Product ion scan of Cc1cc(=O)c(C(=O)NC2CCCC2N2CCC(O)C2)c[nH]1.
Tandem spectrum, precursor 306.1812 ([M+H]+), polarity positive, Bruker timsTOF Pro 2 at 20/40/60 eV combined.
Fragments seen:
abundant [> 30 %] at m/z 84.081 [C5H10N+]	136.040 [C7H6NO2+]	219.113 [C12H15N2O2+]	306.182 [C16H24N3O3+].
less abundant [5–30 %] at m/z 80.050 [C5H6N+]	92.050 [C6H6N+]	108.045 [C6H6NO+]	135.056 [C7H7N2O+]	153.066 [C7H9N2O2+].
low abundance [≤ 5 %] at m/z 67.054 [C5H7+]	154.123 [C9H16NO+]	201.103 [C12H13N2O+].
Collision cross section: 173.7
